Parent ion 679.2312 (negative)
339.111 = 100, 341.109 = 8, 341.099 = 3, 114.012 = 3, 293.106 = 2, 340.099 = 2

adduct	[2M-H]-
formula	C16H21ClN2O4
precursor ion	C32H41Cl2N4O8-
fragments	339.111 C16H20ClN2O4-
smiles	Cn1cc(Cl)cc1C(=O)N1CCC(C2CCC(C(=O)O)O2)CC1
instrument	Bruker timsTOF Pro 2
collision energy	60 eV
ccs	265.1
